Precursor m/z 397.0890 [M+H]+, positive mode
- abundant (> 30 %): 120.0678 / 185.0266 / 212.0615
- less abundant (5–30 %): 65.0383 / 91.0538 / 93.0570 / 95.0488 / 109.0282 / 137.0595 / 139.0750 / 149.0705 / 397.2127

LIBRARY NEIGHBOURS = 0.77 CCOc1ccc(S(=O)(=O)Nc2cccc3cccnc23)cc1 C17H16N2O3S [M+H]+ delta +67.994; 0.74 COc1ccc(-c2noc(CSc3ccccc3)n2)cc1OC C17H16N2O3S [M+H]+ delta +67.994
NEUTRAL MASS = 396.0814
FORMULA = C17H20N2O5S2
FRAGMENTS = 212.0615 C9H12N2O2S+; 185.0266 C8H9O3S+; 120.0678 C7H8N2+
SMILES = O(CC)c1ccc(S(=O)(=O)Nc2cccc(N3CCCS3(=O)=O)c2)cc1
INSTRUMENT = Orbitrap ID-X
COLLISION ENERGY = NCE 20/30/60 merged
